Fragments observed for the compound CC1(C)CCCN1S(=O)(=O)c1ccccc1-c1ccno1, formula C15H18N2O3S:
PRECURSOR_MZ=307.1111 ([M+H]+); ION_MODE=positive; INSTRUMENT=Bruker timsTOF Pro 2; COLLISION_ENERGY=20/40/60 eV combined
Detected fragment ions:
strong (>30%):
83.086; 89.039; 208.007; 225.034; 237.034; 307.112
medium (5-30%):
97.011; 116.050; 153.001
weak (<5%):
84.081; 101.039; 109.011; 125.006; 134.007; 135.998; 144.045; 162.001
CCS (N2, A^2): 157.9
